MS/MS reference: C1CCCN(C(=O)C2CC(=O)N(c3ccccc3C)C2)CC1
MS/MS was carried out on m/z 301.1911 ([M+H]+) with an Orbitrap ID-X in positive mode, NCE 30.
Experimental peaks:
ions <- data.frame(mz = c(120.0802, 154.1221, 182.1171, 301.1909),
  intensity = c(100, 7, 55, 11),
  ann = c("C8H10N+", "C9H16NO+", "C10H16NO2+", "C18H25N2O2+"))
